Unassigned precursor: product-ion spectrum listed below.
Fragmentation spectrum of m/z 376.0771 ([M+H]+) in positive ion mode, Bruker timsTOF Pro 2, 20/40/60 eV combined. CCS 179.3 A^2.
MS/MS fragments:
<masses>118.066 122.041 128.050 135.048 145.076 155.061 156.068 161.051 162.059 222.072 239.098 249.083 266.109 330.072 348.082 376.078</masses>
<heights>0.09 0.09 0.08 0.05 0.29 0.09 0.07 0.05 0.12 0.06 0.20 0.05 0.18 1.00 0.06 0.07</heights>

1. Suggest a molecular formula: C17H14FN3O4S
2. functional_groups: carboxylic acid; aniline nitrogen; sulfonamide; benzene ring; pyrazole; aryl fluoride
3. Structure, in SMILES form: O=C(O)Cc1cccc(NS(=O)(=O)c2cnn(-c3ccccc3F)c2)c1
4. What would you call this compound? 2-{3-[1-(2-fluorophenyl)-1H-pyrazole-4-sulfonamido]phenyl}acetic acid
